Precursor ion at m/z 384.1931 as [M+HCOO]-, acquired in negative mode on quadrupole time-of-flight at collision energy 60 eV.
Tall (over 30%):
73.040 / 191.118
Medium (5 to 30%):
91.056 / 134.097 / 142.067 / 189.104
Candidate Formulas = C20H25N3O2 (+0.6 ppm), C15H26ClN7 (+3.2 ppm), C19H30ClNO2 (-4.7 ppm), C14H27F2N3O4 (-6.1 ppm), C16H31ClFNO3 (-8.1 ppm); 28 CHNOPSFCl formulas within 10 ppm
Formula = C20H25N3O2
Smiles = Cc1ccc(CNC(=O)NCC(=O)NCCCc2ccccc2)cc1
